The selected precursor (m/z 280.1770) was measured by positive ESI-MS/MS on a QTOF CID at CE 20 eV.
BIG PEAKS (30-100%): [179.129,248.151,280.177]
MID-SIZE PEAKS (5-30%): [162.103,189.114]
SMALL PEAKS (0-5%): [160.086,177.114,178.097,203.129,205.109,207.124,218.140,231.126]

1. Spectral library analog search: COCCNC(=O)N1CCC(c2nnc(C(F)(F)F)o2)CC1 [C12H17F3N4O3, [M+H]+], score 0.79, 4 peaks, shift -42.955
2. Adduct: [M+H]+
3. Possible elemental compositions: C13H21N5O2 (+0.7 ppm), C10H22FN5O3 (-3.4 ppm), C8H22ClN9 (+3.8 ppm); 8 CHNOPSFCl formulas within 10 ppm
4. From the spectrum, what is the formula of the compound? C13H21N5O2
5. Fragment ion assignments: 248.151 C12H18N5O+; 207.124 C10H15N4O+; 189.114 C10H13N4+; 179.129 C9H15N4+; 162.103 C9H12N3+
6. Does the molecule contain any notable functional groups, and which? amide; methoxy; primary amine; piperidine
7. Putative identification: 2-amino-3-methoxy-N-[1-(pyridazin-3-yl)piperidin-3-yl]propanamide
8. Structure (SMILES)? COCC(N)C(=O)NC1CCCN(c2cccnn2)C1
